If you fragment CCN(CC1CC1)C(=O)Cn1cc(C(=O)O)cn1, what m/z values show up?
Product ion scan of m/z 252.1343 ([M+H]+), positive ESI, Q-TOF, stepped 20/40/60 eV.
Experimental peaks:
<mz_array>80.0131 86.0601 100.1119 125.0348 152.0454 180.0777 198.0880 252.1354</mz_array>
<intensity_array>13 10 10 95 13 56 100 68</intensity_array>
<ion>"C4H2NO+" "C4H8NO+" "C6H14N+" "C5H5N2O2+" "C6H6N3O2+" "C8H10N3O2+" "C8H12N3O3+" "C12H18N3O3+"</ion>
